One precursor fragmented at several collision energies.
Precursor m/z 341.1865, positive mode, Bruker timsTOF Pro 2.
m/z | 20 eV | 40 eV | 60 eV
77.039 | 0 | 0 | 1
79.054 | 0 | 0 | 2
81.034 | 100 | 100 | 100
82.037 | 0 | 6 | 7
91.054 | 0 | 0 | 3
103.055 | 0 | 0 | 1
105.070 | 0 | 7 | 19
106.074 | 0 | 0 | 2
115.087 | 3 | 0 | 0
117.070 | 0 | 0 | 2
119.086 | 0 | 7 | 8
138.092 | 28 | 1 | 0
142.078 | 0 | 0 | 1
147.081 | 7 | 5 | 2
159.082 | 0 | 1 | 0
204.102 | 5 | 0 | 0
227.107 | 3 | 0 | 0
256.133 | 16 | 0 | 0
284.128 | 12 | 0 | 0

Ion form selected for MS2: [M+H]+. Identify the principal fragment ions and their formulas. 284.128 C17H18NO3+; 256.133 C16H18NO2+; 138.092 C8H12NO+; 105.070 C8H9+; 81.034 C5H5O+. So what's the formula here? C20H24N2O3. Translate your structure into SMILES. Cc1ccc(CCC(=O)NCC(=O)N(Cc2ccco2)C2CC2)cc1.
